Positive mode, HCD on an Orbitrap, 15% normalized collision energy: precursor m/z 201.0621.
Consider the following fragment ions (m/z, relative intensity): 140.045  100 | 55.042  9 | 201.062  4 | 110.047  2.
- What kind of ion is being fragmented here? [M+H]+
- Which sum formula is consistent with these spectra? C6H8N4O4
- Total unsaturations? 5
- Output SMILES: Cn1c([N+](=O)[O-])cnc1COC(N)=O
- Which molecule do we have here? ronidazole
